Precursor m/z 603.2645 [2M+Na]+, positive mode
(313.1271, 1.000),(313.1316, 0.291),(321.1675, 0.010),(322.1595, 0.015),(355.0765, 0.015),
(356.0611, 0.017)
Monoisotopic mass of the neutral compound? 290.1379. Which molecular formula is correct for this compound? C14H18N4O3. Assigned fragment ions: 313.1271 C14H18N4NaO3+. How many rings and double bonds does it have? 8. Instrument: Bruker timsTOF Pro 2. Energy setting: 20 eV. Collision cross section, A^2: 230.8.
